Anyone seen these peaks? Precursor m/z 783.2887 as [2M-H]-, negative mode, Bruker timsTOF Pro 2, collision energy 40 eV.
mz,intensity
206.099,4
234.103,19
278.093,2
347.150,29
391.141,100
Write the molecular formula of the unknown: C21H20N4O4. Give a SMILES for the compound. c1ccc(-c2ccc(-n3nnc(C(=O)N4CCOCC4C(=O)O)c3C)cc2)cc1.
